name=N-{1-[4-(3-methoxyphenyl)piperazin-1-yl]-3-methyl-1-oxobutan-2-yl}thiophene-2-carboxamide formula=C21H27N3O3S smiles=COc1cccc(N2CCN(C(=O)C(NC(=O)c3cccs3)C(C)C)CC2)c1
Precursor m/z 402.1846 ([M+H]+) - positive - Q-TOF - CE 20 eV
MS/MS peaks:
182.064 20
193.134 100
210.059 16
402.185 7
Collision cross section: 193.9
